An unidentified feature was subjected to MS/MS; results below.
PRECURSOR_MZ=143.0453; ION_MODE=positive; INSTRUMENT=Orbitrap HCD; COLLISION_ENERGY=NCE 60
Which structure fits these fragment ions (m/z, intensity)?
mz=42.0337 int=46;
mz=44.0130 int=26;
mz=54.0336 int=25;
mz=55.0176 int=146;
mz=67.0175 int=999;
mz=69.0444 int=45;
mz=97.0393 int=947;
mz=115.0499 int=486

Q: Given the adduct [M+H]+, what is the neutral mass? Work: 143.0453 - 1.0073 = 142.0380 Da.
5 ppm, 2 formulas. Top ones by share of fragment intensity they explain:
C5H6N2O3 +1.3 ppm, 100%
C3H8F2N2S +2.8 ppm, 2%
In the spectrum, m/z 67.0175 is attributed to C4H3O+ from C5H6N2O3, which C3H8F2N2S cannot reproduce.
Formula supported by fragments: C5H6N2O3, +1.3 ppm, RDBE 4.
Diagnostic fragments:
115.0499 C4H7N2O2+, loss of carbon monoxide (CO)
97.0393 C4H5N2O+, loss of formic acid (or H2O + CO) (CH2O2)
69.0444 C3H5N2+, loss of C2H2O3
67.0175 C4H3O+, loss of CH4N2O2
42.0337 C2H4N+, loss of C3H3NO3
Substructures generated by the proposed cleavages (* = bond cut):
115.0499 *CC(CC(=O)O)=NN*
97.0393 *CC1=NNC(=O)C1
The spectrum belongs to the C5H6N2O3 compound O=C(O)CC1=NNC(=O)C1.
